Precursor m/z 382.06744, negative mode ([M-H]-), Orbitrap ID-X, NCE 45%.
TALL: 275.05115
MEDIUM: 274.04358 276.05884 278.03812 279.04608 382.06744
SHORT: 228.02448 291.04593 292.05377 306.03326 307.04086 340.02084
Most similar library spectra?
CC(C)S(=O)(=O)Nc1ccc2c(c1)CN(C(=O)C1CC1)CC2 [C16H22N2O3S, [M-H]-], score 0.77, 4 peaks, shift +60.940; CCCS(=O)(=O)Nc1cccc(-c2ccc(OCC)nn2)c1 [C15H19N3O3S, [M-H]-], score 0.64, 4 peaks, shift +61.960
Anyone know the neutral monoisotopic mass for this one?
383.0762
Possible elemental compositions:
C20H18NO3PS (+0.6 ppm), C19H17N3O2S2 (-3.9 ppm), C14H15ClFN7OS (+4.1 ppm); 84 CHNOPSFCl formulas within 5 ppm
Composition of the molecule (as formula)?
C19H17N3O2S2
Groups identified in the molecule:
sulfone, aniline nitrogen, benzene ring, pyridine, thiazole
2D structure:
CC(C)S(=O)(=O)c1ccc2nccc(Nc3ccc4scnc4c3)c2c1
